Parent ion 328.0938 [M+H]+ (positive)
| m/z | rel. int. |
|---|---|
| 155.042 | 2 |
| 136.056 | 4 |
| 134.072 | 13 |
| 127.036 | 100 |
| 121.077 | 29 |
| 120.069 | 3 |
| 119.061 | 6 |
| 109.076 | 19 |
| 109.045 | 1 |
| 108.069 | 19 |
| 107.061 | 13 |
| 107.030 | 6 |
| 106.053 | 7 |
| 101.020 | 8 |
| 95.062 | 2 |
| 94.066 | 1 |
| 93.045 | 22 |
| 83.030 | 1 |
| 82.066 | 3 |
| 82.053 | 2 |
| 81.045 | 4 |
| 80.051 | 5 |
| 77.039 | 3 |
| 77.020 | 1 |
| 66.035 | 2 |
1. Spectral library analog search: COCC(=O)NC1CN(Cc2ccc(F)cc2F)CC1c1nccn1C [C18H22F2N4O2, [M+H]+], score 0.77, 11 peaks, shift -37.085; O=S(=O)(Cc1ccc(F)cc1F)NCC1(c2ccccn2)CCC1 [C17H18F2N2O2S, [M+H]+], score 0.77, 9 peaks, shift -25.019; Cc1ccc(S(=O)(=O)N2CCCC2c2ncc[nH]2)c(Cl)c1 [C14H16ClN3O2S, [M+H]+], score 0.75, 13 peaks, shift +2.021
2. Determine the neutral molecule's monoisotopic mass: 327.0853
3. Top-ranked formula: C14H15F2N3O2S
4. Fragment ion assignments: 127.036 C7H5F2+; 109.076 C6H9N2+; 93.045 C5H5N2+; 77.039 C6H5+
5. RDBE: 8
6. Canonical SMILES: Cc1nccnc1CCNS(=O)(=O)c1ccc(C(F)F)cc1
7. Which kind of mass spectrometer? Bruker timsTOF Pro 2
8. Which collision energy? 60 eV
